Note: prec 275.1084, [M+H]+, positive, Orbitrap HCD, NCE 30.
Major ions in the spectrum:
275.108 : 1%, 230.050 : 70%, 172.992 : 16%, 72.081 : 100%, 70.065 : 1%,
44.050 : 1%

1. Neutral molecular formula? C13H20Cl2N2
2. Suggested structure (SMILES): CN(C)CCN(C)CCc1ccc(Cl)c(Cl)c1
